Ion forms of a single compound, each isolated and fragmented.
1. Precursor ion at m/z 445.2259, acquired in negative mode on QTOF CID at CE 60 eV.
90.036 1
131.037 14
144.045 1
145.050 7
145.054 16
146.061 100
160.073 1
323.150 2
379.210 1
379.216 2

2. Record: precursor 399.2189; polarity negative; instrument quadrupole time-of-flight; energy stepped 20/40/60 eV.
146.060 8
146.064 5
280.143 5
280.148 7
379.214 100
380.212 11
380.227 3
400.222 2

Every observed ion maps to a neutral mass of 400.2277 from 445.2259 as [M+HCOO]-; 400.2262 from 399.2189 as [M-H]-.
What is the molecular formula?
C22H29FN4O2
Annotated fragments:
from the [M-H]- precursor, 379.214 C22H27N4O2-, 146.060 C9H8NO-
Structure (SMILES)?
CC(C(=O)NCC1CC(=O)N(C(C)(C)C)C1c1cnn(C)c1)c1ccccc1F
